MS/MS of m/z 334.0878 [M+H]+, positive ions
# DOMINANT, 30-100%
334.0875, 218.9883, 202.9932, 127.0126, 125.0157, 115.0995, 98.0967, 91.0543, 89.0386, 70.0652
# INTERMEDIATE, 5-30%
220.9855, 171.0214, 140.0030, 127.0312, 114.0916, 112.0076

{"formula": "C14H20ClNO4S", "fragments": "218.9883 C8H8ClO3S+; 125.0157 C7H6Cl+; 115.0995 C6H13NO+; 98.0967 C6H12N+; 91.0543 C7H7+", "smiles": "COc1cc(C)c(Cl)cc1S(=O)(=O)N1CC(C)OC(C)C1", "name": "4-(5-chloro-2-methoxy-4-methylbenzenesulfonyl)-2,6-dimethylmorpholine", "instrument": "Bruker timsTOF Pro 2", "collision_energy": "stepped 20/40/60 eV", "ccs": "171.1"}
